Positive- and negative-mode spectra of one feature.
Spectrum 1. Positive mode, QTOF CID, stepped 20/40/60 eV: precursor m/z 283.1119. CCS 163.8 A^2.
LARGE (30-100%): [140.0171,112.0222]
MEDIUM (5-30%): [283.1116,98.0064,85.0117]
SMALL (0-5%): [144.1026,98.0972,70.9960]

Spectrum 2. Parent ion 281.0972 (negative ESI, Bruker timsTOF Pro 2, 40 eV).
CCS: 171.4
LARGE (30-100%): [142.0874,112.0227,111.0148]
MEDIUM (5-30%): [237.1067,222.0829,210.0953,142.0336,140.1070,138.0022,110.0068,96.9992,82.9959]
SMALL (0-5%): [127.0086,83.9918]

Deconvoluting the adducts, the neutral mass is 282.1046 from 283.1119 as [M+H]+; 282.1045 from 281.0972 as [M-H]-.
1. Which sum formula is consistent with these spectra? C13H18N2O3S
2. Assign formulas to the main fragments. from the [M-H]- precursor, 210.0953 C11H16NOS-; 142.0874 C7H12NO2-; 112.0227 C5H6NS-; 111.0148 C5H5NS-; 110.0068 C5H4NS-
3. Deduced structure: CC1CN(C(=O)CCc2cscn2)CCC1C(=O)O
